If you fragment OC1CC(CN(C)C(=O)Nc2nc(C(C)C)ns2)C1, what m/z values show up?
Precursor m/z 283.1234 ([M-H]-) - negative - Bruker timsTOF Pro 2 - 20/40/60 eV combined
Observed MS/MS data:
-----
112.0768|5
114.0926|6
138.0677|19
142.0444|4
182.0936|86
239.0982|2
283.1233|100
-----
Collision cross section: 170.2
